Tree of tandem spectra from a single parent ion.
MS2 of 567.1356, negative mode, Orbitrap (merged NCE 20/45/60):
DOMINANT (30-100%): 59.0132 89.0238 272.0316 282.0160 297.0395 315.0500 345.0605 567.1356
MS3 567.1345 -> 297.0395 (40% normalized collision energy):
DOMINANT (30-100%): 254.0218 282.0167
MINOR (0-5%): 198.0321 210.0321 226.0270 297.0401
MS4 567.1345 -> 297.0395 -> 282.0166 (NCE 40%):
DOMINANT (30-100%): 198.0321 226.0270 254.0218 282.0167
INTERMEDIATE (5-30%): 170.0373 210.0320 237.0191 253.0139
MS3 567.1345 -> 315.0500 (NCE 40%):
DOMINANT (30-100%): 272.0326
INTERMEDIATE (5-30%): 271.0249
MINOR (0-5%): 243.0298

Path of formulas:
C25H27O15- -(C9H18O9)-> C16H9O6- -(CH3)-> C15H6O6-
C25H27O15- -(C9H16O8)-> C16H11O7-
adduct	[M-H]-
formula	C25H28O15
smiles	COc1cc2c(=O)c3c(O)c(C4OC(CO)C(O)C(O)C4OC4OCC(O)(CO)C4O)c(O)cc3oc2cc1O
name	Polygalaxanthone XI
